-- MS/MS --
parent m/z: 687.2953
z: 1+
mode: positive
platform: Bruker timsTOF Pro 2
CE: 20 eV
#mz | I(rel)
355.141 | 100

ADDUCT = [2M+Na]+
FORMULA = C21H20N2O2
FRAGMENTS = 355.141 C21H20N2NaO2+
